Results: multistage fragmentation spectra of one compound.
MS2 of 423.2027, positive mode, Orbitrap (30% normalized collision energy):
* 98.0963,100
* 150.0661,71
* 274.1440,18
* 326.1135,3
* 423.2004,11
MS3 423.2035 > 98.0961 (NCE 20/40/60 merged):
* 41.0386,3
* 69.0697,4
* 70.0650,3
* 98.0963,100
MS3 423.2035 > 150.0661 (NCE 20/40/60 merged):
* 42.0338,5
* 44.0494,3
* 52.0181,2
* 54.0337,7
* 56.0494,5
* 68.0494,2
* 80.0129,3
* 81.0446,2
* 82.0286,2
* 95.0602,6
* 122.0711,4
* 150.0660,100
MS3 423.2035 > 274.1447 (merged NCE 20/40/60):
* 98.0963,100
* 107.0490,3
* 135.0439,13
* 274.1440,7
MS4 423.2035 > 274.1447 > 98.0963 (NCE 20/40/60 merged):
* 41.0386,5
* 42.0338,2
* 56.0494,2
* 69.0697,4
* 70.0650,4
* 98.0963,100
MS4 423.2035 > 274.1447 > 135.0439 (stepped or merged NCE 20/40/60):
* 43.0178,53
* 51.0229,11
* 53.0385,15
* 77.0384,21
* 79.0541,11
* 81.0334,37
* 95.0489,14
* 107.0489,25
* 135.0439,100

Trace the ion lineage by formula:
C23H27N4O4+ -(C17H15N3O4)-> C6H12N+
C23H27N4O4+ -(C16H19NO3)-> C7H8N3O+
C23H27N4O4+ -(C7H7N3O)-> C16H20NO3+ -(C10H8O3)-> C6H12N+
C23H27N4O4+ -(C7H7N3O)-> C16H20NO3+ -(C8H13NO)-> C8H7O2+
1. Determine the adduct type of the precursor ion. [M+H]+
2. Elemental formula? C23H26N4O4
3. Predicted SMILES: Cc1cn2nc(OCC3CCN(C(=O)CC4COc5ccccc5O4)CC3)ccc2n1
